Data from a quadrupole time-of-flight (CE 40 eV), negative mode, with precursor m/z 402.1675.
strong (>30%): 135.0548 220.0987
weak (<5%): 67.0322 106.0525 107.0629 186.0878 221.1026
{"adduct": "[M+HCOO]-", "formula": "C19H23N3O4", "fragments": "220.0987 C12H14NO3-; 135.0548 C7H7N2O-; 107.0629 C6H7N2-", "smiles": "O=C(NC1CC(O)C1n1cccn1)c1ccc(OC2CCOCC2)cc1"}
